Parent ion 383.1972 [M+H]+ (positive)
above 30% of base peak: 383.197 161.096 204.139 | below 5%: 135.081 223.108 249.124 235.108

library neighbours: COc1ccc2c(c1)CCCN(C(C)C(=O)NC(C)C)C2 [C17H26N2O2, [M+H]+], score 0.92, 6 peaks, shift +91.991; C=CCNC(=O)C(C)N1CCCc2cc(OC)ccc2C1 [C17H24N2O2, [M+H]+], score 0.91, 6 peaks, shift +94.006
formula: C22H26N2O4
fragments: 249.124 C13H17N2O3+; 223.108 C11H15N2O3+; 204.139 C13H18NO+; 161.096 C11H13O+; 135.081 C9H11O+
smiles: COc1ccc2c(c1)CCCN(C(C)C(=O)NCc1ccc(C(=O)O)cc1)C2
name: 4-{[2-(7-methoxy-2,3,4,5-tetrahydro-1H-2-benzazepin-2-yl)propanamido]methyl}benzoic acid
instrument: Bruker timsTOF Pro 2
collision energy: 20 eV
ccs: 196.0
